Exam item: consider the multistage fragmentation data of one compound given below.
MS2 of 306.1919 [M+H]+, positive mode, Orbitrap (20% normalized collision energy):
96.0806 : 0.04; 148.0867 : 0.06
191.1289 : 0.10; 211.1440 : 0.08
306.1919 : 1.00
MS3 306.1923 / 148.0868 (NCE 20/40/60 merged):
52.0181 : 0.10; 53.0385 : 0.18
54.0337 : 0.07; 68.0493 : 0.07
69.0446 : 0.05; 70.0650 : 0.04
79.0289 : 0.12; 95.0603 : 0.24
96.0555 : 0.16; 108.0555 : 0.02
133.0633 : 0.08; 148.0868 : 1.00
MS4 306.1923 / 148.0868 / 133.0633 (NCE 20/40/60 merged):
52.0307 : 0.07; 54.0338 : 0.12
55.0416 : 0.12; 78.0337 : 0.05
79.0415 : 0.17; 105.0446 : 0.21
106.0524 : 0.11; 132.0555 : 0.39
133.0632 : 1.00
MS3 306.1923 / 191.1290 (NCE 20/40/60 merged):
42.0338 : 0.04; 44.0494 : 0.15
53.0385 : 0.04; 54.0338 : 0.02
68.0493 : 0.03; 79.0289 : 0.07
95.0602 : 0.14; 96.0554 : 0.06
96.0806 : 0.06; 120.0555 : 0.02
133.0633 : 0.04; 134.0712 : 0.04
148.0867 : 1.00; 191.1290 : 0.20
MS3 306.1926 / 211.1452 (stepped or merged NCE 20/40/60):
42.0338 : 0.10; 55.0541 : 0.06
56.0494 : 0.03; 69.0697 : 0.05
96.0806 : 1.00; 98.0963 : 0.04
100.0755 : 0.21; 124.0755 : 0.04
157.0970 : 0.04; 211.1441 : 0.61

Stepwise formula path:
C15H24N5O2+, minus C7H14N2O2 gives C8H10N3+, minus CH3 gives C7H7N3+
C15H24N5O2+, minus C5H9NO2 gives C10H15N4+
C15H24N5O2+, minus C4H5N3 gives C11H19N2O2+
Formula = C15H23N5O2
Smiles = O=C(CN1CCC(Nc2ccncn2)CC1)N1CCOCC1
